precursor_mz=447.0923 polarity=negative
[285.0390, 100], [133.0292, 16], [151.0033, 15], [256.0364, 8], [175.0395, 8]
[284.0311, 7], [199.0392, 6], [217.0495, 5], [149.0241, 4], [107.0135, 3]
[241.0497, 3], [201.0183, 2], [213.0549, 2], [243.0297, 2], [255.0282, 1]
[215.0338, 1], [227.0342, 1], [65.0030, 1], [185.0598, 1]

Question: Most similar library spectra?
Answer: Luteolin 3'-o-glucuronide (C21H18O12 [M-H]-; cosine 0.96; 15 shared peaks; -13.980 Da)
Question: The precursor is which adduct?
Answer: [M-H]-
Question: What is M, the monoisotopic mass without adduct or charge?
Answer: 448.1006
Question: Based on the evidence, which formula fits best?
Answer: C21H20O11
Question: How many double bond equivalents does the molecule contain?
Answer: 12
Question: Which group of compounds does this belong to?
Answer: Flavonoid glycosides
Question: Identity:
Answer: luteolin-4'-o-glucoside
Question: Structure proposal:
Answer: O=c1cc(-c2ccc(OC3OC(CO)C(O)C(O)C3O)c(O)c2)oc2cc(O)cc(O)c12
Question: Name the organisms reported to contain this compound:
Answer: Punica granatum, Pseudognaphalium affine, Phillyrea latifolia and 8 more
Question: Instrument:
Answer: Orbitrap ID-X
Question: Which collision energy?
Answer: NCE 60
